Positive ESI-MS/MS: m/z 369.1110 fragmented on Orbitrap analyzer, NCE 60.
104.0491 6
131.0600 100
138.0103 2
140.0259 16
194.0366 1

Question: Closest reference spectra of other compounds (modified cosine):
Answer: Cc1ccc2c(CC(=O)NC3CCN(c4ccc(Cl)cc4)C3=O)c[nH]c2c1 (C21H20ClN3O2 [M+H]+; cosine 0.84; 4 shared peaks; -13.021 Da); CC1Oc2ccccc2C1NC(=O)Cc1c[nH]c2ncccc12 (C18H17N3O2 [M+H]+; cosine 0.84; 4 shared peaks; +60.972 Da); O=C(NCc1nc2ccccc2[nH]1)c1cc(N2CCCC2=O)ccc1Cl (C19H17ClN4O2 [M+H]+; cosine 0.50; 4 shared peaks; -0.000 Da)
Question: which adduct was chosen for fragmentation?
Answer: [M+H]+
Question: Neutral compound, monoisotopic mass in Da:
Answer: 368.1040
Question: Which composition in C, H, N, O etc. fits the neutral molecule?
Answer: C19H17ClN4O2
Question: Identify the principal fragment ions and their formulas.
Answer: 140.0259 C7H7ClN+, 131.0600 C8H7N2+, 104.0491 C7H6N+
Question: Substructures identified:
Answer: amide, lactam, benzene ring, imidazole, aryl chloride
Question: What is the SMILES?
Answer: C1(=O)CC(C(=O)NCc2nc3ccccc3[nH]2)CN1c1ccc(Cl)cc1
